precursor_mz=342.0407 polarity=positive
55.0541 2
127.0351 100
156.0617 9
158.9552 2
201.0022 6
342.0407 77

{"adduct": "[M+H]+", "formula": "C14H14BrF2N3", "rdbe": "8", "smiles": "c1(F)ccc(CN2CC(Cn3cc(Br)cn3)C2)cc1F", "instrument": "Orbitrap ID-X", "collision_energy": "stepped or merged NCE 20/45/60"}
